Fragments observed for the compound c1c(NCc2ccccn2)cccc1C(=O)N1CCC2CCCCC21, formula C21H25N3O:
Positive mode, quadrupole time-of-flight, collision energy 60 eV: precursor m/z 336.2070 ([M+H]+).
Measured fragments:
INTENSE (above 30% of base peak): 183.093 [C12H11N2+]	93.058 [C6H7N+]	92.051 [C6H6N+]	182.085 [C12H10N2+]	156.082 [C11H10N+]	129.071. MODERATE (5-30%): 167.074 [C12H9N+]	168.071 [C11H8N2+]	120.045 [C7H6NO+]	154.066 [C11H8N+]	211.088 [C13H11N2O+]	181.077 [C12H9N2+]	128.062	166.066 [C12H8N+]	149.072 [C8H9N2O+]. FAINT (below 5%): 195.068 [C13H9NO+].
